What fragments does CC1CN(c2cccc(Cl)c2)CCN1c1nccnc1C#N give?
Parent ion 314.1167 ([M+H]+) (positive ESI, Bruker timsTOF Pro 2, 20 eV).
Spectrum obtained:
147.067 ... 804, 154.043 ... 60, 161.083 ... 36, 168.058 ... 94, 194.074 ... 54, 314.117 ... 999
Ion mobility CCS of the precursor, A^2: 173.7
